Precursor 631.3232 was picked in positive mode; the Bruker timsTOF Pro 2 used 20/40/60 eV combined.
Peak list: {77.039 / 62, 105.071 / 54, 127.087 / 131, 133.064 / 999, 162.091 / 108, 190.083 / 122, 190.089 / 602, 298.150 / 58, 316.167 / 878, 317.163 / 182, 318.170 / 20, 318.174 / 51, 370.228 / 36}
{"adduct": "[2M+H]+", "neutral_mass": "315.1583", "formula": "C17H21N3O3", "rdbe": "9", "groups": "amide; benzene ring", "smiles": "Cc1cc(C)cc(C(=O)NCC(=O)N(C)c2c(C)noc2C)c1"}
